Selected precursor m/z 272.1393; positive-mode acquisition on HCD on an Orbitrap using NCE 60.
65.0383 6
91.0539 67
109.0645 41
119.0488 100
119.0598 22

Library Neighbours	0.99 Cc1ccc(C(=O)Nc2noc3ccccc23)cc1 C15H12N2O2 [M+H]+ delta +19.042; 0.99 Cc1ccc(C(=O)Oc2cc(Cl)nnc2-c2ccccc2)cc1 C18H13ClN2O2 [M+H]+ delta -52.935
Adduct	[M+H]+
Candidate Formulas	C15H17N3O2 (-0.2 ppm), C7H21N5O4S (+2.2 ppm), C10H18ClN7 (+3.0 ppm), C10H20F3N3S (-3.6 ppm); 10 CHNOPSFCl formulas within 5 ppm
Formula	C15H17N3O2
Groups	amide, benzene ring, pyrrolidine, pyrazole
Smiles	Cc1ccc(C(=O)N2CCC(c3cc(O)[nH]n3)C2)cc1
